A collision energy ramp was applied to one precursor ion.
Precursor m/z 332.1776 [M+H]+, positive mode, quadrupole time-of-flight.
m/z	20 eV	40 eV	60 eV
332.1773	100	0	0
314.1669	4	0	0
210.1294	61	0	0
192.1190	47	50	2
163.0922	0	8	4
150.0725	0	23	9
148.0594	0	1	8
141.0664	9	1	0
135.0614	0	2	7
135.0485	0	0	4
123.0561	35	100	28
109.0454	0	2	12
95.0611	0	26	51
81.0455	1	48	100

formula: C18H22FN3O2
smiles: O=C(CCc1cnc[nH]1)N1CCC(O)(Cc2ccccc2F)CC1
